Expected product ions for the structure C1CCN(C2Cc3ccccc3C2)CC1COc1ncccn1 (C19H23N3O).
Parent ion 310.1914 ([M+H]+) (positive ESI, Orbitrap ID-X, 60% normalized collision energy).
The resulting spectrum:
         M/Z     I(rel) %          ion
      44.049           14       C2H6N+
      91.054            5        C7H7+
      96.080            3      C6H10N+
      98.096           17      C6H12N+
     115.054           13        C9H7+
     117.070          100        C9H9+
     160.112           14     C11H14N+
     214.159            5     C15H20N+
